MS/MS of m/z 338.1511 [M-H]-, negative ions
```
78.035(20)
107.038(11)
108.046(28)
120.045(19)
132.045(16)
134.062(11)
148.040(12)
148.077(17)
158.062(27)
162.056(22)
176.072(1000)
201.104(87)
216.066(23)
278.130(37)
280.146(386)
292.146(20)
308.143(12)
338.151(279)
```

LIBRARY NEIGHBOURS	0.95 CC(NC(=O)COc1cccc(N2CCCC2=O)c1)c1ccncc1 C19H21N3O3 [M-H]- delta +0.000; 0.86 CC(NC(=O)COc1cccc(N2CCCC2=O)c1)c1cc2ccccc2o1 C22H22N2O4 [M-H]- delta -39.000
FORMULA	C19H21N3O3
PRECURSOR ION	C19H20N3O3-
SMILES	CC(NC(=O)COc1cccc(N2CCCC2=O)c1)c1cccnc1
INSTRUMENT	Bruker timsTOF Pro 2
COLLISION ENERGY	stepped 20/40/60 eV
CCS	189.4
